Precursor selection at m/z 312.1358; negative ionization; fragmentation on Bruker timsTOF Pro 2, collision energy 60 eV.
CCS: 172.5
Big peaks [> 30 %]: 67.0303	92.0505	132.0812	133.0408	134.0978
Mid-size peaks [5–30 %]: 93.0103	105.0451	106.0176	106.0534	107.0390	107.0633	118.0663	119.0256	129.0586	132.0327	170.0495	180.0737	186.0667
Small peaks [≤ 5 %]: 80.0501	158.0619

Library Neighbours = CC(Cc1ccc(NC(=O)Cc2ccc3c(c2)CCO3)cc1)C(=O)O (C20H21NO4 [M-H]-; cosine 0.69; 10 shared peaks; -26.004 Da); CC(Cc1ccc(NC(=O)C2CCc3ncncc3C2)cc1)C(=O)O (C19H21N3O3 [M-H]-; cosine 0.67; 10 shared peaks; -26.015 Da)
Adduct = [M-H]-
Formula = C17H19N3O3
Fragments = 134.0978 C9H12N-, 133.0408 C7H5N2O-, 132.0812 C9H10N-, 92.0505 C6H6N-, 67.0303 C3H3N2-
Groups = carboxylic acid, amide, benzene ring, pyrazole
Smiles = CC(Cc1ccc(NC(=O)c2cnn(C3CC3)c2)cc1)C(=O)O
